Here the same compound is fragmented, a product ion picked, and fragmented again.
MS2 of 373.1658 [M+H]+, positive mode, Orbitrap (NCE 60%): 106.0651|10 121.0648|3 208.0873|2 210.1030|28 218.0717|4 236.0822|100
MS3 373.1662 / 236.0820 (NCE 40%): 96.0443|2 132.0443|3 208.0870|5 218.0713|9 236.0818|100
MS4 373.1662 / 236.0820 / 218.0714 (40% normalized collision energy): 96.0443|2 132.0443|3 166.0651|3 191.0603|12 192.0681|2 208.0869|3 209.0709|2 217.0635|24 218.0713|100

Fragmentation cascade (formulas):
C22H21N4O2+, minus C8H11NO gives C14H10N3O+, minus H2O gives C14H8N3+
{"formula": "C22H20N4O2", "smiles": "c1cc(CNC(=O)Nc2ccccc2-c2cn3ccccc3n2)ccc1OC"}
